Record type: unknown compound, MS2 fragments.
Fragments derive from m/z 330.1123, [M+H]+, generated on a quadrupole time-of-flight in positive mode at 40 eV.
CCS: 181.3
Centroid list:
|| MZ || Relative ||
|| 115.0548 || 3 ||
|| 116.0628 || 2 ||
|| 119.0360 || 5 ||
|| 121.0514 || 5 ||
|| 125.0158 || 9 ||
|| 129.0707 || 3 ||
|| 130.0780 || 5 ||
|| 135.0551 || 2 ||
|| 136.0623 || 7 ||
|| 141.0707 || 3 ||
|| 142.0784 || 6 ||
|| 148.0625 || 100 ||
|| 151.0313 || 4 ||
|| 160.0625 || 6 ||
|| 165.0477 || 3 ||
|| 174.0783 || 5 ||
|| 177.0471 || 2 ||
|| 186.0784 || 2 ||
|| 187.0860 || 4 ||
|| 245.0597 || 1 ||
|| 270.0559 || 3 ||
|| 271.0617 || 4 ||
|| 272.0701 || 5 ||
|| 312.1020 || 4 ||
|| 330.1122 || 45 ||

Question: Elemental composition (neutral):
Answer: C16H16ClN5O
Question: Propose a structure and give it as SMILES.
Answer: OCC1CN(c2ncnc3nc[nH]c23)CC1c1ccc(Cl)cc1
Question: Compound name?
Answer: [(3S,4R)-4-(4-chlorophenyl)-1-(7H-purin-6-yl)pyrrolidin-3-yl]methanol
